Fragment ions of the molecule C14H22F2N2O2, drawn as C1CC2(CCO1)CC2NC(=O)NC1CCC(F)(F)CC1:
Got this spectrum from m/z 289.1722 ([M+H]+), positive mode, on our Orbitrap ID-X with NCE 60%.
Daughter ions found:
111.0802:999[C7H11O+] 81.0696:848[C6H9+] 55.0540:637[C4H7+] 43.0177:502[C2H3O+] 93.0696:324[C7H9+] 82.0649:319[C5H8N+] 91.0539:266[C7H7+] 79.0540:260[C6H7+] 99.0602:243[C6H8F+] 110.0962:209[C7H12N+] 95.0489:194[C6H7O+] 128.1067:173[C7H14NO+]
